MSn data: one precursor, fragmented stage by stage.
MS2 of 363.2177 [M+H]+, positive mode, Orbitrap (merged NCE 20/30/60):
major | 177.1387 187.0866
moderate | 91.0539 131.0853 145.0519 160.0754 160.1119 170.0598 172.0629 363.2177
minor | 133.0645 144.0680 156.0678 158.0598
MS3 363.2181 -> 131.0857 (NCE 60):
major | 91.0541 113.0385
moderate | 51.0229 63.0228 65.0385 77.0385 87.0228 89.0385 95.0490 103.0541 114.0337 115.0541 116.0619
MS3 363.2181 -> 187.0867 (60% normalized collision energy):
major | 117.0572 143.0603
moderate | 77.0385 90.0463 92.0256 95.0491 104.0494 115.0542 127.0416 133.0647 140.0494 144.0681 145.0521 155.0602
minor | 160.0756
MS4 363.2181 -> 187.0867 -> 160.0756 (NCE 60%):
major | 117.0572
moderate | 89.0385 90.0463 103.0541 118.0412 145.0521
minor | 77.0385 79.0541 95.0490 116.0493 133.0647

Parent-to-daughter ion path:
C22H27N4O+ -(C12H16N4O)-> C10H11+
C22H27N4O+ -(C11H16N2)-> C11H11N2O+ -(CHN)-> C10H10NO+
- What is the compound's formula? C22H26N4O
- Translate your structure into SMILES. c1(C2CN(Cc3cn[nH]c3-c3ccc(OC)cc3)CC2CN)ccccc1
